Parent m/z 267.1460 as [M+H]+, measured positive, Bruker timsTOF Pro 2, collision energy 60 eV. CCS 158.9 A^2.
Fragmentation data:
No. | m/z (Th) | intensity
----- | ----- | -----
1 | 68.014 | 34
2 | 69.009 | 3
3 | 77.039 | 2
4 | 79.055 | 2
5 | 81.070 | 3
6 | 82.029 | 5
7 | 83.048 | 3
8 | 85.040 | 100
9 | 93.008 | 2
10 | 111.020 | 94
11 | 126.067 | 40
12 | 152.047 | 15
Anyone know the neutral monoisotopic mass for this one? 266.1379. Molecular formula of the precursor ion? C12H19N4O3+. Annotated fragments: 152.047 C6H6N3O2+; 126.067 C5H8N3O+; 82.029 C4H4NO+. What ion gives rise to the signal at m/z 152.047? C6H6N3O2+. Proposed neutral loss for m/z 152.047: C6H13NO. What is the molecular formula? C12H18N4O3. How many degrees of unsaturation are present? 6. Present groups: methoxy, urea, pyrimidine. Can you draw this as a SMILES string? COc1cc(NC(=O)NCC2(C)CCOC2)ncn1. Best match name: 1-(6-methoxypyrimidin-4-yl)-3-[(3-methyloxolan-3-yl)methyl]urea.
